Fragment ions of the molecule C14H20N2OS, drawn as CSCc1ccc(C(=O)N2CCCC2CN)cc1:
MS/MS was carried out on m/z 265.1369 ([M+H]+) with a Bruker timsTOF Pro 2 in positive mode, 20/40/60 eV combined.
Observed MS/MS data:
[118.0418, 100]; [90.0468, 99]; [265.1374, 86]; [165.0376, 85]; [248.1108, 52]; [84.0808, 46]; [89.0388, 39]; [201.1152, 15]; [137.0423, 10]; [182.0637, 4]; [167.0343, 4]; [122.0189, 4]
Collision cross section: 169.9
